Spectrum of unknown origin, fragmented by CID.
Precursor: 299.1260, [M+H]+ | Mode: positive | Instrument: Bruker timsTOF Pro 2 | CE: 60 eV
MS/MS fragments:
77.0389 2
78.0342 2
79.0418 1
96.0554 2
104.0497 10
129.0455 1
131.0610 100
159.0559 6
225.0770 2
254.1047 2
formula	C14H14N6O2
name	N-[1-(carbamoylmethyl)-1H-pyrazol-4-yl]-2-{1H-pyrrolo[2,3-c]pyridin-3-yl}acetamide
smiles	NC(=O)Cn1cc(NC(=O)Cc2c[nH]c3cnccc23)cn1
